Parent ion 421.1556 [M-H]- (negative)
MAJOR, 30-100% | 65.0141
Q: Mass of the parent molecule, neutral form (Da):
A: 422.1630
Q: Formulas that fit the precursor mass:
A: C27H22N2O3 (-0.4 ppm), C19H32ClO6P (+0.9 ppm), C17H29ClFN4O3P (-5.0 ppm); 93 CHNOPSFCl formulas within 5 ppm
Q: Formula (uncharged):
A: C27H22N2O3
Q: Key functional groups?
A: ketone, methoxy, nitrile, benzene ring
Q: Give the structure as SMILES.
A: COc1ccc(C2C(C#N)=C(N)OC3=C2C(=O)CC(c2cccc4ccccc24)C3)cc1
Q: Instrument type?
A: Orbitrap ID-X
Q: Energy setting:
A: NCE 20
